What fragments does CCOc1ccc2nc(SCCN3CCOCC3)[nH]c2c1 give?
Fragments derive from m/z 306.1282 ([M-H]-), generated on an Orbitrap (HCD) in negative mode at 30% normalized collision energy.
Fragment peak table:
x=44.998 y=12
x=162.997 y=63 = C7H3N2OS-
x=164.005 y=19 = C7H4N2OS-
x=190.021 y=6 = C9H6N2OS-
x=193.044 y=44 = C9H9N2OS-
x=219.059 y=11 = C11H11N2OS-
x=277.088 y=100 = C13H15N3O2S-
x=306.127 y=32 = C15H20N3O2S-
